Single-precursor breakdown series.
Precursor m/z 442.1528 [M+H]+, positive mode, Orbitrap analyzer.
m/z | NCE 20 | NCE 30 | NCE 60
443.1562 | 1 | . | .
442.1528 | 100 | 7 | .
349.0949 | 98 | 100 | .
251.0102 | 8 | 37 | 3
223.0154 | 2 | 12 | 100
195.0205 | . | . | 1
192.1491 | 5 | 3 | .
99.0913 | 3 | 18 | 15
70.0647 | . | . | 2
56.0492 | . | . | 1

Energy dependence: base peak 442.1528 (C23H25ClN3O4+) at low CE -> 223.0154 (C11H8ClO3+) at high CE.
Question: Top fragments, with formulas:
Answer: 349.0949 C17H18ClN2O4+; 251.0102 C12H8ClO4+; 223.0154 C11H8ClO3+; 99.0913 C5H11N2+
Question: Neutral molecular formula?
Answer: C23H24ClN3O4
Question: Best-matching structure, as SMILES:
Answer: Cc1c(CC(=O)N2CCN(CCc3ccccn3)CC2)c(=O)oc2cc(O)c(Cl)cc12
